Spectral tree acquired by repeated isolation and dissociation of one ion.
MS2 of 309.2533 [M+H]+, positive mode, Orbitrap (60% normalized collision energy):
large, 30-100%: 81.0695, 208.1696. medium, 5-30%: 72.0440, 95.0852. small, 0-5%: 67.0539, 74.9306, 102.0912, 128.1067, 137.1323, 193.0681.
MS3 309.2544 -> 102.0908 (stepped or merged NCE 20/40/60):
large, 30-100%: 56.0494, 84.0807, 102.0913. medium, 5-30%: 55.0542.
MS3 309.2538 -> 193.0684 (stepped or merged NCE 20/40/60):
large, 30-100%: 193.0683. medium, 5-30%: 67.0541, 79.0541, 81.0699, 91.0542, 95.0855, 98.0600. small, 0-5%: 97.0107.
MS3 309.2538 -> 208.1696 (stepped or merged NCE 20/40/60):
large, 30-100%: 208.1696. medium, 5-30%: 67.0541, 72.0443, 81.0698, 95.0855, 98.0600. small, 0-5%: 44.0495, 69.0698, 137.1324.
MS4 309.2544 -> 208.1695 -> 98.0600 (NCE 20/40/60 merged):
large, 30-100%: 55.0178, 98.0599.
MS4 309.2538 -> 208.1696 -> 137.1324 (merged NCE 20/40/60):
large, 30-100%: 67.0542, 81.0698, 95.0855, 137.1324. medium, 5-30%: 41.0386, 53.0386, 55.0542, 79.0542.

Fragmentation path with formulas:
C18H33N2O2+ -(C13H21NO)-> C5H12NO+
C18H33N2O2+ -(C5H11NO)-> C13H22NO+ -(C8H14)-> C5H8NO+
C18H33N2O2+ -(C5H11NO)-> C13H22NO+ -(C3H5NO)-> C10H17+
1. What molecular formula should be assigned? C18H32N2O2
2. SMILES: O=C(NCCN1CCC(O)CC1)C1CCCC2CCCCC21
3. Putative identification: N-[2-(4-hydroxypiperidin-1-yl)ethyl]-decahydronaphthalene-1-carboxamide
